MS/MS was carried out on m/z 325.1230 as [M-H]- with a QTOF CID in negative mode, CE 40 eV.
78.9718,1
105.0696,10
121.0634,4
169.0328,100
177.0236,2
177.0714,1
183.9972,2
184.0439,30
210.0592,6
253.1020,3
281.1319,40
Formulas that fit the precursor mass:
C15H22N2O4S (+0.8 ppm), C14H24ClFO5 (+2.0 ppm), C12H20F6O3 (-4.3 ppm), C14H25Cl2FN2O (-7.7 ppm), C18H24ClFS (+9.7 ppm); 53 CHNOPSFCl formulas within 10 ppm
Elemental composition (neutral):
C15H22N2O4S
Main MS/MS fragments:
281.1319 C14H21N2O2S-, 210.0592 C10H12NO2S-, 184.0439 C8H10NO2S-, 169.0328 C8H9O2S-, 105.0696 C8H9-
Molecular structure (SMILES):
Cc1ccc(C)c(S(=O)(=O)N2CCN(C(C)C(=O)O)CC2)c1
Record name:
2-[4-(2,5-dimethylbenzenesulfonyl)piperazin-1-yl]propanoic acid
